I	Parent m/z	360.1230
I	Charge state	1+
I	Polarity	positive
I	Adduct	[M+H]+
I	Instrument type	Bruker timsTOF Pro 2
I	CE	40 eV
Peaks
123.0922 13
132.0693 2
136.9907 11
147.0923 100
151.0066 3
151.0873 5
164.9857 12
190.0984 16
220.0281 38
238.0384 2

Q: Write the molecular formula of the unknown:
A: C17H18ClN5O2
Q: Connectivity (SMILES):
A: COC1CC(c2nc(C)c(C)[nH]2)N(C(=O)c2ncc(C#N)cc2Cl)C1
Q: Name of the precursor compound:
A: 5-chloro-6-[(2S,4R)-2-(4,5-dimethyl-1H-imidazol-2-yl)-4-methoxypyrrolidine-1-carbonyl]pyridine-3-carbonitrile
